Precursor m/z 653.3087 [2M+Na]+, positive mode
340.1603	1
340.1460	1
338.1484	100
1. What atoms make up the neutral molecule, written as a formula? C17H21N3O3
2. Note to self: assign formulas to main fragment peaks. 338.1484 C17H21N3NaO3+
3. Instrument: Bruker timsTOF Pro 2
4. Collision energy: 40 eV
5. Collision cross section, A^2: 269.8
